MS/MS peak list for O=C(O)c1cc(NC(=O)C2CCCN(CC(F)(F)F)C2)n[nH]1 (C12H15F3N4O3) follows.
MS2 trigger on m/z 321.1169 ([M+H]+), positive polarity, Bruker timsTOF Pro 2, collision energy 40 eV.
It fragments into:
strong (>30%): 166.084 [C7H11F3N+]
medium (5-30%): 110.022 [C3H3F3N+] 126.053 [C4H7F3N+] 138.053 [C5H7F3N+]
weak (<5%): 112.038 [C3H5F3N+] 194.079 [C8H11F3NO+]
CCS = 169.9
